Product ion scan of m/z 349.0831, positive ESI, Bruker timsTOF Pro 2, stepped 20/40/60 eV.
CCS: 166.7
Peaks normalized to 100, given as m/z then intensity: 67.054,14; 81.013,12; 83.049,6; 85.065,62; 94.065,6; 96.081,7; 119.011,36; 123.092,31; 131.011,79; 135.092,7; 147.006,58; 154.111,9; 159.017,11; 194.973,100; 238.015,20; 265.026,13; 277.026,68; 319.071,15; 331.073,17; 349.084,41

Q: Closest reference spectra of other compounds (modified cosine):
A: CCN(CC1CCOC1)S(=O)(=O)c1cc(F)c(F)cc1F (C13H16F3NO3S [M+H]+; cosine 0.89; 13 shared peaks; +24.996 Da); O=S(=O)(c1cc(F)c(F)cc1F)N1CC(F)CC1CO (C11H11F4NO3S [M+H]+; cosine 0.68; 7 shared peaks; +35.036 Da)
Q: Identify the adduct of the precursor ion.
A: [M+H]+
Q: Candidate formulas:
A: C14H15F3N2O3S (+0.8 ppm), C10H14F2N8S2 (+2.1 ppm), C9H14Cl2N10O (+8.4 ppm), C10H22Cl2N4O3S (-9.0 ppm), C13H17FN2O6S (-9.5 ppm); 115 CHNOPSFCl formulas within 10 ppm
Q: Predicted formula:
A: C14H15F3N2O3S
Q: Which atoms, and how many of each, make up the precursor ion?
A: C14H16F3N2O3S+
Q: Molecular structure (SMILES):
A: N#CCCN(CC1CCOC1)S(=O)(=O)c1cc(F)c(F)cc1F
